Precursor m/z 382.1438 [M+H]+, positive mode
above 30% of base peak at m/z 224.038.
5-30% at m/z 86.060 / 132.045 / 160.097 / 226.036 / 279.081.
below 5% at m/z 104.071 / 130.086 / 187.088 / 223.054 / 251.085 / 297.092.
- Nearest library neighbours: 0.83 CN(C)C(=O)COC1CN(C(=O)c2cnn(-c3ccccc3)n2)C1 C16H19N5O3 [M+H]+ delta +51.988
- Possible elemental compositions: C25H19NO3 (+0.1 ppm), C9H25ClFN7O4S (+1.0 ppm), C17H23N3O5S (+1.8 ppm); 109 CHNOPSFCl formulas within 10 ppm
- Formula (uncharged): C17H23N3O5S
- Key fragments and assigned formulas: 279.081 C13H15N2O3S+, 224.038 C10H10NO3S+, 132.045 C8H6NO+, 104.071 C4H10NO2+, 86.060 C4H8NO+
- Any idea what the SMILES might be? CN(C)C(=O)COC1CN(C(=O)c2ccc(N3CCCS3(=O)=O)cc2)C1
- Which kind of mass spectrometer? Bruker timsTOF Pro 2
- CE: 40 eV
- Collision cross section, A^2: 193.4
